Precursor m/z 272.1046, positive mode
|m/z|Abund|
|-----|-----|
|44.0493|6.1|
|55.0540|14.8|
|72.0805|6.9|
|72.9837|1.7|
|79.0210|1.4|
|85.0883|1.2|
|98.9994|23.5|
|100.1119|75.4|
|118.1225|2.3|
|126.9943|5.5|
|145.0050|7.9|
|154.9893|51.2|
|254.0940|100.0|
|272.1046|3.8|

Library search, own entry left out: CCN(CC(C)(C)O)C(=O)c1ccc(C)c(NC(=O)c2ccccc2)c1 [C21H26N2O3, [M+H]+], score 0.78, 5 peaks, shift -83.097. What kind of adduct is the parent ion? [M+H]+. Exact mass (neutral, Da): 271.0975. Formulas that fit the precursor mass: C11H20ClF2NS (+0.1 ppm), C13H18ClNO3 (-0.7 ppm), C11H14FN3O4 (+1.8 ppm), C6H18ClN7OS (-3.3 ppm), C10H19ClFNO4 (-4.9 ppm); 14 CHNOPSFCl formulas within 5 ppm. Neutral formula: C13H18ClNO3. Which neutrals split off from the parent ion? H2O (water) to 254.0940. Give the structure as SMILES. CCN(CC(C)(C)O)C(=O)c1cc(Cl)ccc1O. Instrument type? Orbitrap ID-X. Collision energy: merged NCE 15/20/60.
